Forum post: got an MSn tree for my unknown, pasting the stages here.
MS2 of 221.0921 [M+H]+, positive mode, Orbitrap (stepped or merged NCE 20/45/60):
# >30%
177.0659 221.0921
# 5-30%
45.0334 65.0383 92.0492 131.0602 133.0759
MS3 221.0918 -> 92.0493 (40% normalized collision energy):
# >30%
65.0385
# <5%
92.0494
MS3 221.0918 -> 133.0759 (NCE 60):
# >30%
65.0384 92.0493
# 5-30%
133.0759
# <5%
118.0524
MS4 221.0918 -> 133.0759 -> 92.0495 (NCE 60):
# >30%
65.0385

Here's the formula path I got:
C11H13N2O3+ -(C3H4O3)-> C8H9N2+ -(C2H3N)-> C6H6N+
Formula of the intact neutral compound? C11H12N2O3. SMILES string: O=C(O)c1ccc2c(c1)nc(C)n2CCO.
